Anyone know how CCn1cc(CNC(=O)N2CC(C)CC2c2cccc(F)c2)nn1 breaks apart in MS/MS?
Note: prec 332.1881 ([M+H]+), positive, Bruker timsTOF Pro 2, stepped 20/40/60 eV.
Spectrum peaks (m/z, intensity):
(109.0451) 0.69 <C7H6F+> / (115.0546) 0.11 <C9H7+> / (123.0608) 0.15 <C8H8F+> / (133.0453) 0.09 <C9H6F+> / (135.0609) 0.48 <C9H8F+> / (148.0686) 0.12 <C10H9F+> / (153.0775) 0.75 <C6H9N4O+> / (163.0922) 0.89 <C11H12F+>
(180.1187) 1.00 <C11H15FN+> / (206.0981) 0.30 <C12H13FNO+> / (332.1887) 0.21 <C17H23FN5O+>
CCS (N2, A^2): 179.3
